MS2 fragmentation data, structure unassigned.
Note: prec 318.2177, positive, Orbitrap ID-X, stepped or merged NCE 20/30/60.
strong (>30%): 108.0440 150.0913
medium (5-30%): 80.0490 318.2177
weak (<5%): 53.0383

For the [M+H]+ case the neutral comes to 318.2177 - 1.0073 = 317.2104 Da.
Formula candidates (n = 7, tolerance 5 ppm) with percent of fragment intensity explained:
C18H27N3O2 +0.3 ppm, 100%
C8H25F2N9O2 +1.6 ppm, 30%
C11H27N9S -1.9 ppm, 9%
C13H28ClN7 +3.0 ppm, 38%
C18H27N3O2 accounts for the largest share of fragment intensity and is selected (+0.3 ppm, RDBE 7).
Taking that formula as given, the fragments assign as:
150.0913 C9H12NO+, loss of C9H16N2O
108.0440 C6H6NO+, loss of C12H22N2O
80.0490 C5H6N+, loss of C13H22N2O2
53.0383 C4H5+, loss of C14H23N3O2
Taken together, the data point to N-{1-[(6-PROPOXYPYRIDIN-3-YL)METHYL]PYRROLIDIN-3-YL}CYCLOBUTANECARBOXAMIDE (C18H27N3O2; CCCOc1ccc(CN2CCC(NC(=O)C3CCC3)C2)cn1).
